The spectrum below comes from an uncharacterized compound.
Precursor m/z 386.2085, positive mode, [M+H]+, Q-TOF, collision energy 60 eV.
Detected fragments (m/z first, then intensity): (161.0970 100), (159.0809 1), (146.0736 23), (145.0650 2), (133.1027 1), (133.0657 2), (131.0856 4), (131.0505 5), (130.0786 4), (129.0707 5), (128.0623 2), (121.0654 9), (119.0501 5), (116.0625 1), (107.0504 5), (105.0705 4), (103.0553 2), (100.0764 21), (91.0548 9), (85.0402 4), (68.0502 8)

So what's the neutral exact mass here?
385.2002
Precursor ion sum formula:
C21H28N3O4+
Interpreted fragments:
161.0970 C11H13O+; 146.0736 C8H8N3+; 131.0505 C9H7O+; 121.0654 C8H9O+; 107.0504 C7H7O+; 100.0764 C5H10NO+; 91.0548 C7H7+; 68.0502 C4H6N+
Fragment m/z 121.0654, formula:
C8H9O+
How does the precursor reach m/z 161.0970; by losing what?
C10H15N3O3
Which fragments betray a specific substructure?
91.0548 = benzyl/tropylium
Chemical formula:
C21H27N3O4
rdbe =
10
Substructure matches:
amide, methoxy, benzene ring, pyrrolidine
Top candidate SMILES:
COc1ccc2c(c1)CCCC2CC(=O)N1CC(OC)CC1c1nnc(C)o1
